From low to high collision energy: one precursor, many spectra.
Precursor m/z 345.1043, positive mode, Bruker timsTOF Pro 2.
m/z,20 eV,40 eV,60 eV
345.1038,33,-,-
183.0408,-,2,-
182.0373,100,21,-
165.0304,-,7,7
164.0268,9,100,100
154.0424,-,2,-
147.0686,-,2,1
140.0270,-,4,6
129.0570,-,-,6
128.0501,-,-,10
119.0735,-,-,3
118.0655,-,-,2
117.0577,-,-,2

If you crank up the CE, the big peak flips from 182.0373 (C9H9ClNO+) to 164.0268 (C9H7ClN+).
Question: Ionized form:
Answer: [M+H]+
Question: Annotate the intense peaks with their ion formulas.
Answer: 182.0373 C9H9ClNO+; 164.0268 C9H7ClN+; 128.0501 C9H6N+
Question: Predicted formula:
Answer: C15H21ClN2O3S
Question: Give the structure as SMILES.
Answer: CCNc1ccc(Cl)cc1C(=O)NCC1CCS(=O)(=O)CC1
